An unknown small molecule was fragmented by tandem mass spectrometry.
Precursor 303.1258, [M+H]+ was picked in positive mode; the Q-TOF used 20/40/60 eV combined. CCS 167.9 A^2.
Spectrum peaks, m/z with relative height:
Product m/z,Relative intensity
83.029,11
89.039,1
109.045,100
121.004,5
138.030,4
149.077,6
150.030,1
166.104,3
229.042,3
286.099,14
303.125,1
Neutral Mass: 302.1179
Precursor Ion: C15H16FN4O2+
Fragments: 286.099 C15H13FN3O2+, 229.042 C12H6FN2O2+, 149.077 C10H10F+, 138.030 C5H4N3O2+, 121.004 C5HN2O2+, 109.045 C7H6F+
Neutral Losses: H3N (ammonia) to 286.099
Diagnostic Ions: 109.045 = fluorobenzyl
Formula: C15H15FN4O2
Rdbe: 10
Groups: amide; benzene ring; pyrazole; aryl fluoride
Smiles: NC(=O)c1cc(C(=O)N(Cc2ccccc2F)C2CC2)n[nH]1
Name: N3-cyclopropyl-N3-[(2-fluorophenyl)methyl]-1H-pyrazole-3,5-dicarboxamide
